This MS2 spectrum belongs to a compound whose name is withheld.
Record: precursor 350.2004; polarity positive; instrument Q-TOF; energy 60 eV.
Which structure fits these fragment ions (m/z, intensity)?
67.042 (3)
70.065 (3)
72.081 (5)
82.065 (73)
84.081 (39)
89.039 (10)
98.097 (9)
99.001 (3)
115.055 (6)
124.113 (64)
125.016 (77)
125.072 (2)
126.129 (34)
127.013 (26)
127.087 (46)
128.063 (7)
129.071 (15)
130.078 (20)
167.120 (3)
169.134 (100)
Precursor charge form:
[M+H]+
Exact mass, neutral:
349.1921
Which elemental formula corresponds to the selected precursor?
C19H29ClN3O+
Exercise: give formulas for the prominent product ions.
169.134 C9H17N2O+, 130.078 C10H10+, 127.087 C6H11N2O+, 126.129 C8H16N+, 125.016 C7H6Cl+, 124.113 C8H14N+, 84.081 C5H10N+, 82.065 C5H8N+
Key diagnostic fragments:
125.016 = chlorobenzyl
Candidate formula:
C19H28ClN3O
Unsaturation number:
7
What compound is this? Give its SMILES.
CCCN1CCC(CNC(=O)N2CC(Cc3ccccc3Cl)C2)C1
